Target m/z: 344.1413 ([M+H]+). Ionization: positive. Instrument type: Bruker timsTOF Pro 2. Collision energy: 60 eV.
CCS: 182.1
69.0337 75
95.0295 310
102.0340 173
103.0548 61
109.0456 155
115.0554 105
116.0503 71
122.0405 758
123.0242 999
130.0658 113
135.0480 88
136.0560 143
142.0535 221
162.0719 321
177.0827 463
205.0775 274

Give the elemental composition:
C18H18FN3O3
For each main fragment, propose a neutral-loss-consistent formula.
205.0775 C11H10FN2O+, 177.0827 C10H10FN2+, 109.0456 C7H6F+, 95.0295 C6H4F+, 69.0337 C4H5O+
Key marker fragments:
109.0456 = fluorobenzyl
Which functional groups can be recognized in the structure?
amide, benzene ring, aryl fluoride, alkyne
Structure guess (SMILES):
C#CCOC(C)C(=O)N1CC(C)(c2nnc(-c3ccccc3F)o2)C1
